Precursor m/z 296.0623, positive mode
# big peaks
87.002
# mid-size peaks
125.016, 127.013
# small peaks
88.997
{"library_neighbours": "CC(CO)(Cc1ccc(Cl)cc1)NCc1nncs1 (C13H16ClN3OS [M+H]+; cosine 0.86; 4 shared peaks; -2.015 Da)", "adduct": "[M+H]+", "neutral_mass": "295.0546", "candidate_formulas": "C13H14ClN3OS (+1.4 ppm), C9H4F3N9 (+2.9 ppm), C8H9ClF3N7 (-3.3 ppm), C9H18N3O2PS2 (-9.4 ppm); 52 CHNOPSFCl formulas within 10 ppm", "formula": "C13H14ClN3OS", "diagnostic_ions": "125.016 = chlorobenzyl", "groups": "amide; benzene ring; aryl chloride", "smiles": "CC(C)C(NC(=O)c1cnns1)c1ccc(Cl)cc1", "instrument": "Bruker timsTOF Pro 2", "collision_energy": "40 eV", "ccs": "173.3"}
